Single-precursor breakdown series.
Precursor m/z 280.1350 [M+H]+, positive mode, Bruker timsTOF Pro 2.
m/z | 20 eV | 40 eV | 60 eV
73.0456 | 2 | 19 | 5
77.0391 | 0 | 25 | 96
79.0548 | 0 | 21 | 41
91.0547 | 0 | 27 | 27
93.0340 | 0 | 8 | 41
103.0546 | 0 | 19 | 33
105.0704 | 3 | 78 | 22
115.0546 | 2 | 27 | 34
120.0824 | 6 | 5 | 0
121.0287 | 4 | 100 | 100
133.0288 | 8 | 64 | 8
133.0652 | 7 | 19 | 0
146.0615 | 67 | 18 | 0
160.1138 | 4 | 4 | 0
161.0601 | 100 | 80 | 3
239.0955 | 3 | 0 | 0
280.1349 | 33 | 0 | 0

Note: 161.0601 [C10H9O2+] is the top peak at low CE, replaced by 121.0287 [C7H5O2+] once the energy is high.
- For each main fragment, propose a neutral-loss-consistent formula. 161.0601 C10H9O2+; 146.0615 C6H9FNO2+; 133.0652 C9H9O+; 133.0288 C8H5O2+; 121.0287 C7H5O2+; 115.0546 C9H7+; 105.0704 C8H9+; 103.0546 C8H7+
- What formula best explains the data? C15H18FNO3
- Enter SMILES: C(C=C)Oc1ccccc1C(=O)N1CCC(F)(CO)C1
- State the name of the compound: {3-fluoro-1-[2-(prop-2-en-1-yloxy)benzoyl]pyrrolidin-3-yl}methanol
